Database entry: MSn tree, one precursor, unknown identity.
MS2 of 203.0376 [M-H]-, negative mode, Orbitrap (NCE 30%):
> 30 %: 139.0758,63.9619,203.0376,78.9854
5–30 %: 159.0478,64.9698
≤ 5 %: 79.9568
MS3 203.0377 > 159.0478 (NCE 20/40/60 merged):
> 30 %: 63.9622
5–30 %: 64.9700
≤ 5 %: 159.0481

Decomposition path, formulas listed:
C8H11O4S- -(CO2)-> C7H11O2S-
What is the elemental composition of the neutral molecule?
C8H12O4S
Translate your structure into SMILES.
O=C(O)C12CCC(C1)S(=O)(=O)CC2
